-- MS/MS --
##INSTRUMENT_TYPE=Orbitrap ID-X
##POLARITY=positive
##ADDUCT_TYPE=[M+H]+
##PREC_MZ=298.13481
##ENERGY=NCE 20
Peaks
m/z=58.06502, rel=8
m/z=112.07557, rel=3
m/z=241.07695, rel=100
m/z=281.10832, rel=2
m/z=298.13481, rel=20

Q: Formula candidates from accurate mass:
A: C10H24N3O3PS (-0.2 ppm), C17H16FN3O (-0.7 ppm), C9H20FN5O3S (+1.5 ppm), C9H18ClF2N7 (-1.7 ppm), C20H15N3 (+3.2 ppm); 14 CHNOPSFCl formulas within 5 ppm
Q: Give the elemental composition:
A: C17H16FN3O
Q: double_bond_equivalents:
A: 11
Q: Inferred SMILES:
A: CCC(N)c1nc2cccc(F)c2c(=O)n1-c1ccccc1
